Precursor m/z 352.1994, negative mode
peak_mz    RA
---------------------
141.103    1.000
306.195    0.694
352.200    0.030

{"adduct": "[M+HCOO]-", "neutral_mass": "307.2008", "formula": "C15H25N5O2", "smiles": "CC1CCC(C(N)=O)CN1C(=O)Nc1cnn(C(C)(C)C)c1", "instrument": "Bruker timsTOF Pro 2", "collision_energy": "20 eV", "ccs": "190.9"}
